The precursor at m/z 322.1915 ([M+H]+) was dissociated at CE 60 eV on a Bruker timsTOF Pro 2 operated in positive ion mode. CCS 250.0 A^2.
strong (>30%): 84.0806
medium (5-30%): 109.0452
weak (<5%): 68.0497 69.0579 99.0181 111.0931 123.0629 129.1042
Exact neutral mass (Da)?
321.1853
Parent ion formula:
C17H25FN3O2+
Annotate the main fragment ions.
109.0452 C7H6F+, 84.0806 C5H10N+
m/z 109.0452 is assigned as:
C7H6F+
What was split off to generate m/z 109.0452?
C10H19N3O2
Which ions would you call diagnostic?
109.0452 = fluorobenzyl
So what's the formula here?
C17H24FN3O2
Q: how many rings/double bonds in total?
7
Structural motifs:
lactam, urea, benzene ring, aryl fluoride
Structure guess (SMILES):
CC(C)(CNC(=O)NC1CCCCNC1=O)c1ccc(F)cc1
So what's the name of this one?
3-[2-(4-fluorophenyl)-2-methylpropyl]-1-(2-oxoazepan-3-yl)urea
